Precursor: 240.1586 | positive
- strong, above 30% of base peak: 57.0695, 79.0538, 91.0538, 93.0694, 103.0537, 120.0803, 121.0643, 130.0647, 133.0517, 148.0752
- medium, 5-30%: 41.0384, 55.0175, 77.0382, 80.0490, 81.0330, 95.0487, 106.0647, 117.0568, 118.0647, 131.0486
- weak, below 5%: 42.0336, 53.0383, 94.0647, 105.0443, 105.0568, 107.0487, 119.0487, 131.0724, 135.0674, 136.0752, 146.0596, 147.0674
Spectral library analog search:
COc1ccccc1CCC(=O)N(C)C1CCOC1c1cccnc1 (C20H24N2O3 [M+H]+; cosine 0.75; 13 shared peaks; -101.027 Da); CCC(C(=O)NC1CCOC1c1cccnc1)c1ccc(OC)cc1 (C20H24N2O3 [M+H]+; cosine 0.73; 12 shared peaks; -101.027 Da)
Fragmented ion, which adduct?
[M+H]+
Which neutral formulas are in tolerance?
C8H22ClN5O (+0.1 ppm), C11H23F2NS (-2.5 ppm), C13H21NO3 (-3.4 ppm); 5 CHNOPSFCl formulas within 5 ppm
Formula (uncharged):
C13H21NO3
Elucidated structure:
CC(C)(C)NCC(O)c1ccc(O)c(CO)c1
Compound:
Salbutamol
Instrument:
Orbitrap ID-X
Energy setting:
NCE 60
